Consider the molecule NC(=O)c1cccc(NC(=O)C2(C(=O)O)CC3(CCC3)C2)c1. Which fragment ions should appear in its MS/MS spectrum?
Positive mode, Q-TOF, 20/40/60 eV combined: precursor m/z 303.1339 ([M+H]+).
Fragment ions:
| m/z | I |
| ---: | ---: |
| 77.0388 | 350 |
| 89.0391 | 65 |
| 91.0550 | 162 |
| 92.0501 | 79 |
| 93.0707 | 208 |
| 94.0660 | 548 |
| 95.0862 | 49 |
| 116.0503 | 83 |
| 120.0452 | 78 |
| 121.0657 | 88 |
| 137.0719 | 1000 |
| 144.0450 | 296 |
| 146.0247 | 46 |
| 172.0402 | 87 |
| 200.0349 | 960 |
| 268.0962 | 159 |
